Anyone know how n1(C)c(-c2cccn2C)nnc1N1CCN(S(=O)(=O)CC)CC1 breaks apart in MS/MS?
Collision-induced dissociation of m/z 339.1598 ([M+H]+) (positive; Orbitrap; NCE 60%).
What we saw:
strong (>30%): 190.1085
medium (5-30%): 69.0443 106.0521 176.0929 177.1008 218.1402
weak (<5%): 178.1085 204.1243
